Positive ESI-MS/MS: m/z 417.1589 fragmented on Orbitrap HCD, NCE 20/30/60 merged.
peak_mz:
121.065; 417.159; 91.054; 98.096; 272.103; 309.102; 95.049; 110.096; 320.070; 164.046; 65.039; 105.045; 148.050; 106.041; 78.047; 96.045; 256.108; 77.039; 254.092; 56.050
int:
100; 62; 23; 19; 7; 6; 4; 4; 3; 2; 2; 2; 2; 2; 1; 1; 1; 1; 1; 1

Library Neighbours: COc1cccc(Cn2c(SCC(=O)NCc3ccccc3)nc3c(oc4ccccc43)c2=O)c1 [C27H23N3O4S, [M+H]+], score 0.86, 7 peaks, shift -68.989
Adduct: [M+H]+
Formula: C20H24N4O4S
Fragments: 121.065 C8H9O+, 98.096 C6H12N+, 91.054 C7H7+
Rdbe: 11
Smiles: COc1cccc(Cn2nc3ccc(S(=O)(=O)N4CCC(C)CC4)cn3c2=O)c1
